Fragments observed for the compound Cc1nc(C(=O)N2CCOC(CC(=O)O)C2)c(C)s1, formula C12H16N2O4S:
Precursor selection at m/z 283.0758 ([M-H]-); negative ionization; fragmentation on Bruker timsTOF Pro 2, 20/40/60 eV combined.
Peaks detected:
112.022	100	C5H6NS-
156.013	58
283.075	12	C12H15N2O4S-
199.053	5
CCS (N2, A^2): 183.5
